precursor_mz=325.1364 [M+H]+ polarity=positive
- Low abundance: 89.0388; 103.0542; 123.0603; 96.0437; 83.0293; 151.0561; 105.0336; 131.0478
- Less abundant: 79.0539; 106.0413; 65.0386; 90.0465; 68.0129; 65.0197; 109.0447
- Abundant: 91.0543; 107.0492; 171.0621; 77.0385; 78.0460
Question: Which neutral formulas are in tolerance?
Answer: C16H18F2N2O3 (+1.8 ppm), C9H21N6O5P (-6.1 ppm), C16H21ClF4 (+7.2 ppm), C9H21FN8S2 (-7.2 ppm); 48 CHNOPSFCl formulas within 10 ppm
Question: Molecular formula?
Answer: C16H18F2N2O3
Question: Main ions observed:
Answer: 171.0621 C9H9F2O+; 107.0492 C7H7O+; 91.0543 C7H7+
Question: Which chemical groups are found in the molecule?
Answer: amide, benzene ring
Question: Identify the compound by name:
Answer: N-{[3-(2,2-difluoroethoxy)phenyl]methyl}-3-ethyl-5-methyl-1,2-oxazole-4-carboxamide
Question: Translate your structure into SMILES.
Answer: CCc1noc(C)c1C(=O)NCc1cccc(OCC(F)F)c1
Question: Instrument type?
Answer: Bruker timsTOF Pro 2
Question: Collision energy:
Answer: 60 eV
Question: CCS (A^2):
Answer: 175.3
